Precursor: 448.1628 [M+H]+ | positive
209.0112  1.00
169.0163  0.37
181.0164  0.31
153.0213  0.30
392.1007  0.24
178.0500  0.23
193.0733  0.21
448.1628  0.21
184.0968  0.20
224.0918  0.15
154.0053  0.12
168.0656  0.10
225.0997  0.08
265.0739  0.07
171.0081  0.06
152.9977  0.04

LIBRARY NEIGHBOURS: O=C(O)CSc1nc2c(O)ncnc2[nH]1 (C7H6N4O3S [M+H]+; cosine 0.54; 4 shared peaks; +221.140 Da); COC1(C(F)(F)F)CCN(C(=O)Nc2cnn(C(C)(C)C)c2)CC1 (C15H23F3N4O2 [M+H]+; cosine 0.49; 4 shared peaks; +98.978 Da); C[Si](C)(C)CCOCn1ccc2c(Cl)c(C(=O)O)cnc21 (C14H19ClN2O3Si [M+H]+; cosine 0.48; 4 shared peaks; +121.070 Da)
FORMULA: C22H26ClN3O5
FRAGMENTS: 392.1007 C18H19ClN3O5+; 224.0918 C11H14NO4+; 209.0112 C9H6ClN2O2+; 184.0968 C9H14NO3+; 181.0164 C8H6ClN2O+; 178.0500 C9H8NO3+; 169.0163 C7H6ClN2O+; 153.0213 C7H6ClN2+
SMILES: COc1cc(NC(=O)Cn2c3ccc(Cl)cc3c(=O)n2C(C)(C)C)cc(OC)c1OC
INSTRUMENT: Orbitrap ID-X
COLLISION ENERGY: NCE 20/30/60 merged
